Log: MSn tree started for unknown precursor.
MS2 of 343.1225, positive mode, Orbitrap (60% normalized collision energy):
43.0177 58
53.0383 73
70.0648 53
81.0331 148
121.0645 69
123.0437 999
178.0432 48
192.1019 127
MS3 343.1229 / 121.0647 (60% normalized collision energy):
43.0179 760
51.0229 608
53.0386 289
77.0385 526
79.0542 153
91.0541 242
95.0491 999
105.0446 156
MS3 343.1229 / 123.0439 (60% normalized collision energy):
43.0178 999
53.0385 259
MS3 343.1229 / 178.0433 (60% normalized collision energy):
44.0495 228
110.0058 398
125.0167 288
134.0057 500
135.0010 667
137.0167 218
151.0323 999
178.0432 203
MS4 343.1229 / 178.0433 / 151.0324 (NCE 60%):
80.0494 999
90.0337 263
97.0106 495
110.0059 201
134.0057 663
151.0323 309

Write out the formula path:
C17H19N4O2S+, minus C10H12N4S gives C7H7O2+
C17H19N4O2S+, minus C9H11NO2 gives C8H8N3S+, minus CHN gives C7H7N2S+
- Ion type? [M+H]+
- Elemental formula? C17H18N4O2S
- In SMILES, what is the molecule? Cc1cc(C(=O)N2CCN(c3ncnc4ccsc34)CC2)c(C)o1
